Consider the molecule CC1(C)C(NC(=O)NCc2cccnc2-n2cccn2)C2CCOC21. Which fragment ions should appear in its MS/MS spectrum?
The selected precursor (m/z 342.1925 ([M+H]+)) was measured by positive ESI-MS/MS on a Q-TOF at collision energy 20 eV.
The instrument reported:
125.096:6[C8H13O+] 142.123:24[C8H16NO+] 158.072:37[C9H8N3+] 175.098:26[C9H11N4+] 201.078:100[C10H9N4O+] 342.193:23[C18H24N5O2+]
